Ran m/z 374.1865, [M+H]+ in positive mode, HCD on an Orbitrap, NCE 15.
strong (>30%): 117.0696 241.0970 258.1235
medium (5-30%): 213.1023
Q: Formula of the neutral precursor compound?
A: C23H23N3O2
Q: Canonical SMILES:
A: O=C(CN1C(=O)C2CCCC2=Nc2ccccc21)NC1CCc2ccccc21
